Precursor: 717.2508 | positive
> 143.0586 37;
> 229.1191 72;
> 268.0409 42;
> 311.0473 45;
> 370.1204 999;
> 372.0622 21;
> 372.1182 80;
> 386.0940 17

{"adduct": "[2M+Na]+", "formula": "C17H21N3O3S", "precursor_ion": "C34H42N6NaO6S2+", "fragments": "268.0409 C13H11NNaO2S+; 143.0586 C7H8N2Na+", "smiles": "CCCNC(=O)NCc1ccccc1NS(=O)(=O)c1ccccc1", "instrument": "Bruker timsTOF Pro 2", "collision_energy": "20/40/60 eV combined", "ccs": "262.6"}
